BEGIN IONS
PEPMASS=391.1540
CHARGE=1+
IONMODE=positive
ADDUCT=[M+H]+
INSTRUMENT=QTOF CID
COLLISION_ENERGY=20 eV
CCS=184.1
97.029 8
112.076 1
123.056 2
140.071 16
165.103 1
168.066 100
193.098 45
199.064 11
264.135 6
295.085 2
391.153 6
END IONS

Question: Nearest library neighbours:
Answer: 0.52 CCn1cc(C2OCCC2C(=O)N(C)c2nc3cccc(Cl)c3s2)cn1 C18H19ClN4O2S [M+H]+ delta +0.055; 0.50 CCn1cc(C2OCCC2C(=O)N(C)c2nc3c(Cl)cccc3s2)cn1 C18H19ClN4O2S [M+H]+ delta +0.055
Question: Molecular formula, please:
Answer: C19H23ClN4O3
Question: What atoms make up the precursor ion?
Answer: C19H24ClN4O3+
Question: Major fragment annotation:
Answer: 264.135 C13H18N3O3+, 199.064 C9H12ClN2O+, 193.098 C10H13N2O2+, 168.066 C8H10NO3+, 140.071 C7H10NO2+, 97.029 C5H5O2+
Question: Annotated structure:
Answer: Cc1c(C2OCCC2C(=O)N(C)CC(=O)Nc2cccc(Cl)c2)cnn1C
